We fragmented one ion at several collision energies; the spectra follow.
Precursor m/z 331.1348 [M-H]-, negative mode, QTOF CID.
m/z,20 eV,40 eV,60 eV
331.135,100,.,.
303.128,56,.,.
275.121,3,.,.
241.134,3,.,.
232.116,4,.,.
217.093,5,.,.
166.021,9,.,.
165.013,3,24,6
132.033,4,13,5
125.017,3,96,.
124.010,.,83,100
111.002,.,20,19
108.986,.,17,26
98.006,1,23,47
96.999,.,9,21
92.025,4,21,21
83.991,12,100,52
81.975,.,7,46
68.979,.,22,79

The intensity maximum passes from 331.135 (C15H19N6OS-) at low energy to 124.010 (C5H4N2S-) at high energy.
1. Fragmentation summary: 125.017 C5H5N2S-, 124.010 C5H4N2S-, 111.002 C4H3N2S-, 108.986 C4HN2S-, 98.006 C4H4NS-, 96.999 C4H3NS-, 83.991 C3H2NS-, 81.975 C3NS-
2. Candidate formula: C15H20N6OS
3. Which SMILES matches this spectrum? CC(C)=CC1C(C(=O)NCc2nc(-c3nn[nH]n3)cs2)C1(C)C
